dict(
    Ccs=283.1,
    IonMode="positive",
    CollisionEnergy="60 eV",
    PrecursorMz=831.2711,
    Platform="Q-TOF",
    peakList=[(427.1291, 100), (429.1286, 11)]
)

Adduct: [2M+Na]+
Neutral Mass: 404.1406
Formula: C20H24N2O5S
